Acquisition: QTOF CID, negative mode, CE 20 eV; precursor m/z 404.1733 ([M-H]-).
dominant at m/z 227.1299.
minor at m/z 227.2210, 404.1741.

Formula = C22H23N5O3
Precursor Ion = C22H22N5O3-
Smiles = O=C(NCc1ccc2c(c1)OCO2)N1CCCC(c2n[nH]c(-c3ccccc3)n2)C1
